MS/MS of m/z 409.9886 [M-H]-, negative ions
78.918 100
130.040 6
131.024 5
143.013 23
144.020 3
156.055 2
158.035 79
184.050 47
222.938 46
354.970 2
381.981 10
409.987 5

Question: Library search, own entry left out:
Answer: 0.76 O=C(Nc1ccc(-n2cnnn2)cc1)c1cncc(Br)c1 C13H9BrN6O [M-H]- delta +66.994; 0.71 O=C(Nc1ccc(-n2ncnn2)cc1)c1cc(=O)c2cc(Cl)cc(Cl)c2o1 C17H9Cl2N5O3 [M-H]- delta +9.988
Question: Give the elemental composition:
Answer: C17H10BrN5O3
Question: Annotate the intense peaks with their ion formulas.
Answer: 130.040 C7H4N3-; 78.918 Br-
Question: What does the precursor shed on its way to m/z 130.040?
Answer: C10H5BrN2O3
Question: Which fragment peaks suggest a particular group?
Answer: 78.918 = bromide
Question: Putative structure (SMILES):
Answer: O=C(Nc1ccc(-n2cnnn2)cc1)c1cc(=O)c2ccc(Br)cc2o1
Question: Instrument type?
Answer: Orbitrap ID-X
Question: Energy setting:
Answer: merged NCE 20/30/60
